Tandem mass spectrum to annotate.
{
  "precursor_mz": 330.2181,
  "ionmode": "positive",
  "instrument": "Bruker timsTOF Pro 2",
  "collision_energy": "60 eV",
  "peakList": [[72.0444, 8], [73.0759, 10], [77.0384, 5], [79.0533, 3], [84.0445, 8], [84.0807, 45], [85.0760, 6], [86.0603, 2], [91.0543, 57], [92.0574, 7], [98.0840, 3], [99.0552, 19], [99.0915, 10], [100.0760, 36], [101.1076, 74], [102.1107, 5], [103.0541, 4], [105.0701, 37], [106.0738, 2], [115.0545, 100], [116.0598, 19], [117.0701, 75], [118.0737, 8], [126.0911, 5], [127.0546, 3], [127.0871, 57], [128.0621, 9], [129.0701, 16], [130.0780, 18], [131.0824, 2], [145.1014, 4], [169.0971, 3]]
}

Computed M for [M+H]+: 330.2181 - 1.0073 = 329.2108
There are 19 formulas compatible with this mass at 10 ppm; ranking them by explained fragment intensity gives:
C19H27N3O2 +1.5 ppm, 95%
C12H24FN9O +6.2 ppm, 76%
C15H23N9 +9.7 ppm, 72%
C16H28FN3O3 -2.0 ppm, 64%
C16H31N3O2S -8.7 ppm, 60%
Fragments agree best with C19H27N3O2, which has 8 rings plus double bonds and a +1.5 ppm error.
Peak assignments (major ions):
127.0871 C6H11N2O+, loss of C13H17NO
117.0701 C9H9+, loss of C10H19N3O2
115.0545 C9H7+, loss of C10H21N3O2
105.0701 C8H9+, loss of C11H19N3O2
101.1076 C5H13N2+, loss of C14H15NO2
91.0543 C7H7+, loss of C12H21N3O2
84.0807 C5H10N+, loss of C14H18N2O2
Explained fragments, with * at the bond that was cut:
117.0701 *c1ccccc1C1(*)CC1
115.0545 *c1ccccc1C1(*)CC1
101.1076 *N1CCCN(*)CC1
91.0543 *c1ccccc1C
Record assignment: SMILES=C1CN(C(C)=O)CCCN1C(=O)NCC1(c2ccccc2C)CC1; formula=C19H27N3O2
